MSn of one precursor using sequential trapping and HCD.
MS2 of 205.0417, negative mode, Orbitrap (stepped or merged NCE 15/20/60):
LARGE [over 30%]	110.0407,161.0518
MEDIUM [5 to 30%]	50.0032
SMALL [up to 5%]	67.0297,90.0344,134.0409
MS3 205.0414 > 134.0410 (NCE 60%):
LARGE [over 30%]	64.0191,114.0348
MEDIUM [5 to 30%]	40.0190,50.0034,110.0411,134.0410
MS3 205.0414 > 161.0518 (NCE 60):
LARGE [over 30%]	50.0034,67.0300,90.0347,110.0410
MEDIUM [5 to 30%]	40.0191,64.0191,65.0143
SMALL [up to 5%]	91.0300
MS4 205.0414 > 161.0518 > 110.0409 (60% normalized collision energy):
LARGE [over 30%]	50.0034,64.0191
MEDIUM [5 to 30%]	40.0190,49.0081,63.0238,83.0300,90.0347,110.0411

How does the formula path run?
C10H6FN2O2- -(CO2)-> C9H6FN2- -(C3HN)-> C6H5FN-
Q: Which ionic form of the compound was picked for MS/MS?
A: [M-H]-
Q: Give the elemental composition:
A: C10H7FN2O2
Q: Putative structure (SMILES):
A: O=C(O)c1cc(F)ccc1-n1ccnc1
